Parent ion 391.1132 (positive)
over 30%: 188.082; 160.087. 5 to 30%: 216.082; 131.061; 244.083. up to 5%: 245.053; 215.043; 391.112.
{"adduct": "[M+H]+", "candidate_formulas": "C19H16F6O2 (+1.2 ppm), C17H13F3N6O2 (+1.8 ppm), C12H22ClF2N4O4P (+6.1 ppm); 172 CHNOPSFCl formulas within 10 ppm", "formula": "C17H13F3N6O2", "smiles": "O=C(Cn1nnc(-c2ccccc2)n1)NCC(=O)Nc1ccc(F)c(F)c1F", "instrument": "Bruker timsTOF Pro 2", "collision_energy": "20 eV", "ccs": "196.2"}
